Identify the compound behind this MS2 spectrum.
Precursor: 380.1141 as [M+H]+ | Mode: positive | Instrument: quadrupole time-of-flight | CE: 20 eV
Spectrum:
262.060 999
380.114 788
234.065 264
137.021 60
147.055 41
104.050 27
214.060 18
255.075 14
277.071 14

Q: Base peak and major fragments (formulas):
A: 234.065 C9H8F4N3+, 147.055 C8H7N2O+
Q: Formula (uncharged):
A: C17H13F4N5O
Q: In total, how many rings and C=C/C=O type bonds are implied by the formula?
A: 12
Q: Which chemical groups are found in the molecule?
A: aniline nitrogen, benzene ring, pyrrolidine, trifluoromethyl, aryl fluoride
Q: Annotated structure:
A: Fc1cnc(N2CCC(c3nc(-c4ccccc4)no3)(C(F)(F)F)C2)cn1
